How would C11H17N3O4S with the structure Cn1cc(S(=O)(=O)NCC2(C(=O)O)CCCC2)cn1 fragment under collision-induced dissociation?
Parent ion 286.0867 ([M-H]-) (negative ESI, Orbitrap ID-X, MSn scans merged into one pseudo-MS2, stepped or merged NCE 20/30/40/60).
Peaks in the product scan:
61.9705  3,
63.9624  8,
65.0145  6,
77.9652  83,
78.9733  7,
79.9810  2,
81.0456  34,
117.9843  3,
160.0181  100,
286.0860  41
